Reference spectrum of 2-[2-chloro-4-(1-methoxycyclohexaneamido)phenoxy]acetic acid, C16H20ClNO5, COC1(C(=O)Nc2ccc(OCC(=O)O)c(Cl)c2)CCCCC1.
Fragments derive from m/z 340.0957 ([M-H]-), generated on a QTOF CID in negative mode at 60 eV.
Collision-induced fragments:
132.009=9% 141.000=9% 167.986=100% 207.057=13% 207.063=2% 250.066=15%
